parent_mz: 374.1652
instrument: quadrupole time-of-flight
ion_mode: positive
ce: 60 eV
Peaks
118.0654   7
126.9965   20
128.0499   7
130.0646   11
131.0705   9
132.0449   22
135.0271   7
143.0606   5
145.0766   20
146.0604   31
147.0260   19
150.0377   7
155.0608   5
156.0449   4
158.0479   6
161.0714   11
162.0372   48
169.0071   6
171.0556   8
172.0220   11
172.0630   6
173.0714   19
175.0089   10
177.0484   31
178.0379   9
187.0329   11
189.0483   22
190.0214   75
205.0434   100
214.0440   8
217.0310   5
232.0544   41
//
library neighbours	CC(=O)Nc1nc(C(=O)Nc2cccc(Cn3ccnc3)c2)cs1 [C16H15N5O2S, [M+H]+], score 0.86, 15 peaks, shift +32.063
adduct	[M+H]+
formula	C18H23N5O2S
fragments	232.0544 C11H10N3OS+; 205.0434 C10H9N2OS+; 177.0484 C9H9N2S+
rdbe	10
smiles	C1CN(Cc2cccc(NC(=O)c3csc(NC(C)=O)n3)c2)CCN1C
name	2-acetamido-N-{3-[(4-methylpiperazin-1-yl)methyl]phenyl}-1,3-thiazole-4-carboxamide
